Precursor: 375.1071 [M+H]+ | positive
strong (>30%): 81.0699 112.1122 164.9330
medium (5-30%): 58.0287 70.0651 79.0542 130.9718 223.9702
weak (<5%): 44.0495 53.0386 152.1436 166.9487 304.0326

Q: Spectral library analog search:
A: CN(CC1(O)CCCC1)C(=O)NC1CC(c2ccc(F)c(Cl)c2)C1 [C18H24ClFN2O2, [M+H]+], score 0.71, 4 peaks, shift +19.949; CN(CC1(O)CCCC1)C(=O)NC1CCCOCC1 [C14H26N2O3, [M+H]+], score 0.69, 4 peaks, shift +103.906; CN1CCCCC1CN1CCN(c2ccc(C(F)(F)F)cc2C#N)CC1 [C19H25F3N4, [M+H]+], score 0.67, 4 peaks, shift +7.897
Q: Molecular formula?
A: C17H24Cl2N2OS
Q: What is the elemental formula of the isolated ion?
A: C17H25Cl2N2OS+
Q: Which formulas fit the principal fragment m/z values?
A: 164.9330 C5H3Cl2S+; 112.1122 C7H14N+; 81.0699 C6H9+
Q: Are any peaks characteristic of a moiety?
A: 70.0651 = pyrrolinium (proline/pyrrolidine immonium)
Q: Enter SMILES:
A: CN(C(=O)Cc1cc(Cl)sc1Cl)C1CCCCC1N1CCCC1
Q: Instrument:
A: Orbitrap ID-X
Q: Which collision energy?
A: NCE 60
